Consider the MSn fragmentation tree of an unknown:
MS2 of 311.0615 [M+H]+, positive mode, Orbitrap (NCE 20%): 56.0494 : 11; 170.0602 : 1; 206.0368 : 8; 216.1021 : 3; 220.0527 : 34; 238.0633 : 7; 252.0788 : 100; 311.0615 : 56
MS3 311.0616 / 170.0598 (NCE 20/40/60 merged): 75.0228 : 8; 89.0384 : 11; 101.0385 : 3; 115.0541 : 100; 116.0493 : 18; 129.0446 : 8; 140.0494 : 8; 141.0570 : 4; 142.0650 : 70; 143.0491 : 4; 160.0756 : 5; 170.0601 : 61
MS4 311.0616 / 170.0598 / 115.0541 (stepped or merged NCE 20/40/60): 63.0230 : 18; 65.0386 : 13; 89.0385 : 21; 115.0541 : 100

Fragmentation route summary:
C14H16ClN2O2S+, minus C3H8ClNOS gives C11H8NO+, minus C2HNO gives C9H7+
{"formula": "C14H15ClN2O2S", "name": "methyl 4-(2-chlorophenyl)-1,6-dimethyl-2-thioxo-1,2,3,4-tetrahydro-5-pyrimidinecarboxylate", "smiles": "COC(=O)C1=C(C)N(C)C(=S)NC1c1ccccc1Cl"}
